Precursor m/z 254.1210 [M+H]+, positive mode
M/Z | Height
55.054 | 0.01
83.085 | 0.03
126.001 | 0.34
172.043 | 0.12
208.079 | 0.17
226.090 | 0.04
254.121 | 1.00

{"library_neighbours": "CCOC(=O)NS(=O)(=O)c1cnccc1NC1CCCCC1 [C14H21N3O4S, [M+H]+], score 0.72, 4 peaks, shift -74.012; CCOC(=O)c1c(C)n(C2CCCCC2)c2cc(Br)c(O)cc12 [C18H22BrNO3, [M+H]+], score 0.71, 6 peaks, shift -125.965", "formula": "C13H19NO2S", "neutral_losses": "C2H4 (ethylene) to 226.090, C2H6O (ethanol) to 208.079", "groups": "ester, thiophene", "smiles": "CCOC(=O)c1c(C2CCCCC2)csc1N", "instrument": "Orbitrap ID-X", "collision_energy": "20% (normalized)"}
